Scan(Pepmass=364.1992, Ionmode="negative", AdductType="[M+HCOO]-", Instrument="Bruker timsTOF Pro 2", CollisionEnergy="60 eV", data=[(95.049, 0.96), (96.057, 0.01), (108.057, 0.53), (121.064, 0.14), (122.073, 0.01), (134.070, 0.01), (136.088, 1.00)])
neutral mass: 319.2008
formula: C16H25N5O2
fragments: 136.088 C7H10N3-, 121.064 C8H9O-, 108.057 C5H6N3-, 95.049 C6H7O-
smiles: Cc1nnc2n1CC(C(=O)NCC1(N3CCOCC3)CC1)CC2
name: 3-methyl-N-{[1-(morpholin-4-yl)cyclopropyl]methyl}-5H,6H,7H,8H-[1,2,4]triazolo[4,3-a]pyridine-6-carboxamide
